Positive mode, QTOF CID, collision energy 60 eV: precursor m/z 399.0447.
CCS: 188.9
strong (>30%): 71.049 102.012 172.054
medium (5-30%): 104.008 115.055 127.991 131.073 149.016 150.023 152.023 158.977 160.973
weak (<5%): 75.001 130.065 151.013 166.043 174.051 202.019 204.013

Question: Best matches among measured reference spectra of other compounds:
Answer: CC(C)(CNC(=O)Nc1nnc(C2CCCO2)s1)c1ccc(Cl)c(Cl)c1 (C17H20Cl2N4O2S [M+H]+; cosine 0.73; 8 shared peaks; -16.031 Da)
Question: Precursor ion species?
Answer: [M+H]+
Question: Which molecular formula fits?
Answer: C16H16Cl2N4O2S
Question: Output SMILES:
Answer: O=C(Nc1nnc(C2CCCO2)s1)NC1CC1c1c(Cl)cccc1Cl
